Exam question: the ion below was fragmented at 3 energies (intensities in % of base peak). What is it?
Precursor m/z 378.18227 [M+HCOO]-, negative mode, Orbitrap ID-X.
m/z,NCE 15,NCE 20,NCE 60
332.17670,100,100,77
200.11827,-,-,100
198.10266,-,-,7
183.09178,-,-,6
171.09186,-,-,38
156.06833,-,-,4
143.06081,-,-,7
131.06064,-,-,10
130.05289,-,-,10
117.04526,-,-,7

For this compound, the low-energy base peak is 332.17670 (C21H22N3O-) and the high-energy base peak is 200.11827 (C12H14N3-).
FRAGMENTS: 332.17670 C21H22N3O-, 200.11827 C12H14N3-, 171.09186 C11H11N2-, 130.05289 C8H6N2-
FORMULA: C21H23N3O
SMILES: Cc1ccc(C(=O)N2CCCC(c3nc4ccccc4[nH]3)C2)cc1C
